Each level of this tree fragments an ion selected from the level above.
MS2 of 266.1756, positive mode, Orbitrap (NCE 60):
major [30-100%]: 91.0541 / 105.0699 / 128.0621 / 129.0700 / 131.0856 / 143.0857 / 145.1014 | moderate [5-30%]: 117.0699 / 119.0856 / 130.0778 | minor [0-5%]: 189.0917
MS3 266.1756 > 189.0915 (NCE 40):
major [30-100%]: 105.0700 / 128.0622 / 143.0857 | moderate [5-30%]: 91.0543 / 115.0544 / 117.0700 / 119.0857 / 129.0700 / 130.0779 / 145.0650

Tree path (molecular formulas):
C15H24NO3+ -(C3H11NO)-> C12H13O2+
ADDUCT	[M+NH4]+
FORMULA	C15H20O3
CLASS	Lipids and lipid-like molecules > Prenol lipids > Terpene lactones
SMILES	C=C1C(=O)OC23C1CCC(C)C2CCC1(C)OC13
NAME	Arteannuin B
